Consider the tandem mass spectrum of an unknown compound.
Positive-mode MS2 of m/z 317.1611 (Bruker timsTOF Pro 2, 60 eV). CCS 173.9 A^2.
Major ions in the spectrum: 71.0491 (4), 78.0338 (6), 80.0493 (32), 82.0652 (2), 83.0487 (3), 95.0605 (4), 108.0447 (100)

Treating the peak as [M+H]+ leaves a neutral of 317.1611 - 1.0073 = 316.1538 Da.
The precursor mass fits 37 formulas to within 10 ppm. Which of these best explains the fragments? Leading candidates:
C16H20N4O3 +0.9 ppm, 100%
C9H20N10OS -1.3 ppm, 100%
C14H17FN8 -6.9 ppm, 100%
C12H16N10O +9.4 ppm, 100%
C14H17FN8 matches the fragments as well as C16H20N4O3; still, the formula is C16H20N4O3 (+0.9 ppm, RDBE 9).
Main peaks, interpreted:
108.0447 C6H6NO+, loss of C10H15N3O2
95.0605 C5H7N2+, loss of C11H14N2O3
80.0493 C5H6N+, loss of C11H15N3O3
78.0338 C5H4N+, loss of C11H17N3O3
71.0491 C4H7O+, loss of C12H14N4O2
Note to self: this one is c1(C(=O)NCC2CCOC2c2nc(C3CC3)no2)[nH]ccc1C, C16H20N4O3.
